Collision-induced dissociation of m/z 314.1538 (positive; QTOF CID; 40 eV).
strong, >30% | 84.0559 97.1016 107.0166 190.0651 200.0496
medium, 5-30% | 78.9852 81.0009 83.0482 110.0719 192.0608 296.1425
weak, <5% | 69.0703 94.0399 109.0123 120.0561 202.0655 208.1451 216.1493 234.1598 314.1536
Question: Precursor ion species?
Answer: [M+H]+
Question: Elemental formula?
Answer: C14H23N3O3S
Question: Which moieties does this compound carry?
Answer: amide, pyrazole
Question: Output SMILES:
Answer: CS(=O)(=O)CCn1ccc(NC(=O)C2CCCCCC2)n1
